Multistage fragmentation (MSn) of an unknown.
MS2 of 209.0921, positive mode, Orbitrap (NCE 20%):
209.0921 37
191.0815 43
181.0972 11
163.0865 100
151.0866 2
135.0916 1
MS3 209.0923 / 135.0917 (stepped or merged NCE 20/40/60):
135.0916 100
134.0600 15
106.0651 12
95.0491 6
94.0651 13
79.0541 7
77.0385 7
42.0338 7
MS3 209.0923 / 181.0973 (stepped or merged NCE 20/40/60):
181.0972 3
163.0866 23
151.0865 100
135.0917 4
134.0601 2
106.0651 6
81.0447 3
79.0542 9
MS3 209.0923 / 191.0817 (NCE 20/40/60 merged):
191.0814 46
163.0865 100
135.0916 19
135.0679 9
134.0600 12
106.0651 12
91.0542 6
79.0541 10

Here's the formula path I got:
C10H13N2O3+, minus C2H2O3 gives C8H11N2+
C10H13N2O3+, minus CO gives C9H13N2O2+
C10H13N2O3+, minus H2O gives C10H11N2O2+
Adduct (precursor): [M+H]+. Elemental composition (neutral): C10H12N2O3. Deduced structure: O=C(O)Cn1ncc2c(c1=O)CCCC2.
